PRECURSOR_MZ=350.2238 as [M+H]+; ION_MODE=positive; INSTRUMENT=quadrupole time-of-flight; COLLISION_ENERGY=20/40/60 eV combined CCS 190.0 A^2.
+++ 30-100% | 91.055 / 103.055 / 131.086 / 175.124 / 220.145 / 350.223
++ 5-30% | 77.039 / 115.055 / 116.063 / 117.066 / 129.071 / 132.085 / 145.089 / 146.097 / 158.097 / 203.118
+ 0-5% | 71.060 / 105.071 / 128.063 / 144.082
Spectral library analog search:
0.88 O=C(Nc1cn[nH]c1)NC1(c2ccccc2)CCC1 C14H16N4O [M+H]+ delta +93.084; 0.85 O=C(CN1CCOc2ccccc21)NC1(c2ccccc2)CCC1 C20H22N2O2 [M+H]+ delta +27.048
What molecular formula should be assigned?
C22H27N3O
Fragment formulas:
220.145 C12H18N3O+; 131.086 C10H11+; 91.055 C7H7+
What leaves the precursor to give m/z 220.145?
C10H10
Please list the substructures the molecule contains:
amide, primary amine, tertiary amine, benzene ring, pyrrolidine
Structure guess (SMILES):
C(C(=O)NC1(c2ccccc2)CCC1)N1CC(N)C(c2ccccc2)C1
